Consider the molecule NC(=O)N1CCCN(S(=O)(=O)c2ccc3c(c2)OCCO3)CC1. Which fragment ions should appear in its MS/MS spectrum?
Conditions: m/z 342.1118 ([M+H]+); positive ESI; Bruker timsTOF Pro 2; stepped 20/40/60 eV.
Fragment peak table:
(77.039,0.039) (C6H5+);(79.018,0.033) (C5H3O+);
(99.092,0.039) (C5H11N2+);(107.013,0.574) (C6H3O2+);
(126.079,0.078) (C6H10N2O+);(135.044,1.000) (C8H7O2+);
(151.039,0.166);(163.041,0.527);
(183.012,0.040) (C8H7O3S+);(199.007,0.436) (C8H7O4S+);
(201.004,0.026);(297.055,0.054) (C12H13N2O5S+);
(299.107,0.285) (C13H19N2O4S+);(325.086,0.583) (C14H17N2O5S+);
(327.085,0.052);(342.112,0.177) (C14H20N3O5S+)
CCS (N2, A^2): 174.7
